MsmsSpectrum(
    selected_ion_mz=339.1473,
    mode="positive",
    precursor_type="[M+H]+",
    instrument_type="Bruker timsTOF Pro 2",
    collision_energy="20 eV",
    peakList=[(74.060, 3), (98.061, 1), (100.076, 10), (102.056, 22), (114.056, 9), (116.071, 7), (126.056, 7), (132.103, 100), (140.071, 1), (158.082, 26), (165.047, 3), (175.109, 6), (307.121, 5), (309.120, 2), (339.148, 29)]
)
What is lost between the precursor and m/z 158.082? C10H12ClN
Identify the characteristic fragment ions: 100.076 = methylene-morpholinium
What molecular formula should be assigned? C17H23ClN2O3
What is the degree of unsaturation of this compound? 7
Groups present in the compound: methoxy, urea, benzene ring, morpholine, aryl chloride
Identify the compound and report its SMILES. COCC1CN(C(=O)NCC2(c3ccc(Cl)cc3)CC2)CCO1
Identified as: N-{[1-(4-chlorophenyl)cyclopropyl]methyl}-2-(methoxymethyl)morpholine-4-carboxamide
